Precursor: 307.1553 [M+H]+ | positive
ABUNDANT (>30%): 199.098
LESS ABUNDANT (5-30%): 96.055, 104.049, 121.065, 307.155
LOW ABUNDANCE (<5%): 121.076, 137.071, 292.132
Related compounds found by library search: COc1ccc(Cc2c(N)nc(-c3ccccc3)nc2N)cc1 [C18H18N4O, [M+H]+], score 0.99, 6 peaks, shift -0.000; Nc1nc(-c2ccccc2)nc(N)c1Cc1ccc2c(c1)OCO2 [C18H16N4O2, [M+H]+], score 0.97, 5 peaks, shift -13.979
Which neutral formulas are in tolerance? C18H18N4O (-0.1 ppm), C14H23FO6 (+0.5 ppm), C13H18F4N4 (+4.1 ppm), C11H15FN10 (+4.9 ppm); 15 CHNOPSFCl formulas within 5 ppm
Determine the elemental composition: C18H18N4O
Resolved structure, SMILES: c1(C)ccc(-n2nc(C(=O)N(C)c3ccccc3)nc2C)cc1
Which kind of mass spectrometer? Orbitrap ID-X
CE: NCE 45
